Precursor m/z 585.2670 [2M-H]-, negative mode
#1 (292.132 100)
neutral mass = 293.1376
formula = C14H19N3O4
fragments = 292.132 C14H18N3O4-
instrument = Bruker timsTOF Pro 2
collision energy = 20 eV
ccs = 229.4
